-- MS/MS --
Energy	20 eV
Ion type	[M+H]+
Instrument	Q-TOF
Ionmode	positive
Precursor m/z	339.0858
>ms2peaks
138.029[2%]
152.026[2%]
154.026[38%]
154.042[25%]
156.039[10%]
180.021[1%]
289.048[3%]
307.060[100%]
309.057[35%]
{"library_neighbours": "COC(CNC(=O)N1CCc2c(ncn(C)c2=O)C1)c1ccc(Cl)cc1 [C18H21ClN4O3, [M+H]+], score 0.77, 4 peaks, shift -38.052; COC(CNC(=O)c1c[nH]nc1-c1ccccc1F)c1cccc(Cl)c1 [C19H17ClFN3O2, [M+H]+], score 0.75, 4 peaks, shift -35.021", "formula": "C14H15ClN4O4", "fragments": "307.060 C13H12ClN4O3+; 154.042 C8H9ClN+; 154.026 C5H4N3O3+", "neutral_losses": "CH4O (methanol) to 307.060", "rdbe": "9", "smiles": "[O-][N+](=O)c1c(C(=O)NCC(OC)c2cccc(Cl)c2)n[nH]c1C"}
